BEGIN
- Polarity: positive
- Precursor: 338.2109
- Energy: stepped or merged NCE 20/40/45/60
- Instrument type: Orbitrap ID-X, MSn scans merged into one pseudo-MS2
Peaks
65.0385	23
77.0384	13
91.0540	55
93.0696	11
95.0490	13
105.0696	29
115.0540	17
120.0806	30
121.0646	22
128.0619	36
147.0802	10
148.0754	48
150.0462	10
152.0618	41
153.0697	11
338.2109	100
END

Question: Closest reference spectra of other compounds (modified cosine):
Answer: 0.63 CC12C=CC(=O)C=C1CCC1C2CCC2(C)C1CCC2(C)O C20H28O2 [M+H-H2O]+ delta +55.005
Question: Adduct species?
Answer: [M+H]+
Question: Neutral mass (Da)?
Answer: 337.2042
Question: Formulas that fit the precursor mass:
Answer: C22H27NO2 (-1.6 ppm), C17H27F4NO (+2.2 ppm), C15H32FN3S2 (+4.3 ppm), C16H32ClNO4 (+4.9 ppm); 13 CHNOPSFCl formulas within 5 ppm
Question: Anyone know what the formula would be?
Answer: C22H27NO2
Question: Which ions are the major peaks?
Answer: 148.0754 C9H10NO+, 128.0619 C10H8+, 91.0540 C7H7+
Question: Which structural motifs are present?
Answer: alcohol; alkyne; steroid-type tetracycle
Question: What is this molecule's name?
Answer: Danatrol
Question: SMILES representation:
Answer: C#CC1(O)CCC2C3CCC4=Cc5oncc5CC4(C)C3CCC21C
